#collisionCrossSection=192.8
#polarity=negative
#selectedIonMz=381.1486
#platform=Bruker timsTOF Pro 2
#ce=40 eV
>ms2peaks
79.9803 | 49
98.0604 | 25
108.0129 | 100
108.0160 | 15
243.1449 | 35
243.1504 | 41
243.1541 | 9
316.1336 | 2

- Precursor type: [M+HCOO]-
- Write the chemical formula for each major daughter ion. 243.1504 C15H19N2O-, 108.0129 C2H6NO2S-, 98.0604 C5H8NO-, 79.9803 H2NO2S-
- Name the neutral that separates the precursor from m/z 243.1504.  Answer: C3H6O4S
- Give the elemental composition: C17H24N2O3S
- Key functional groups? amide; sulfonamide; benzene ring; piperidine
- What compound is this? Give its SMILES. CCS(=O)(=O)N1CCC(C(=O)NC2CCc3ccccc32)CC1
